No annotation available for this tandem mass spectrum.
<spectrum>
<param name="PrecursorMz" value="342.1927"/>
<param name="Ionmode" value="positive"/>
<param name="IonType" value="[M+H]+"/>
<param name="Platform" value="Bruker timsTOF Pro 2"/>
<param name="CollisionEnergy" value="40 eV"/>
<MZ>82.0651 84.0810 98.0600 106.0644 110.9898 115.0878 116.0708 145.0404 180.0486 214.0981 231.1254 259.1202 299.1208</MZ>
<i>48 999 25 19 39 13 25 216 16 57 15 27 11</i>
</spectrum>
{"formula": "C18H23N5O2", "rdbe": "10", "groups": "amide, tertiary amine, benzene ring, pyrrolidine, pyrazole", "smiles": "CN1CCCC1C(=O)NCC1CN(C(=O)c2n[nH]c3ccccc23)C1"}
